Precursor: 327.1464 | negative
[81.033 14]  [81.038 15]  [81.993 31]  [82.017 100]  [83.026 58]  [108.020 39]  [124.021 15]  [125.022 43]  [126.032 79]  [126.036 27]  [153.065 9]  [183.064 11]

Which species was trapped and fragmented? [M-H]-. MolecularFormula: C17H20N4O3. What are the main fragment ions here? 126.036 C9H4N-, 126.032 C4H4N3O2-, 108.020 C4H2N3O-, 83.026 C3H3N2O-, 82.017 C3H2N2O-. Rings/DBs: 10. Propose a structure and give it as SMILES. CCCC1c2ccccc2CCN1C(=O)c1[nH]c(=O)[nH]c(=O)c1N. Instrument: Bruker timsTOF Pro 2. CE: 60 eV. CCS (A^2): 180.8.
